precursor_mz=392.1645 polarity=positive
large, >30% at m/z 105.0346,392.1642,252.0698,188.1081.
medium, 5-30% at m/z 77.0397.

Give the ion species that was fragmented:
[M+H]+
Molecular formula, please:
C19H25N3O4S
Canonical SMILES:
CC(C)c1cc(CNS(=O)(=O)C2CCCN(C(=O)c3ccccc3)C2)on1
Q: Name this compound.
1-benzoyl-N-{[3-(propan-2-yl)-1,2-oxazol-5-yl]methyl}piperidine-3-sulfonamide
Instrument:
Bruker timsTOF Pro 2
Energy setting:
20/40/60 eV combined
Collision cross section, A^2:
185.8
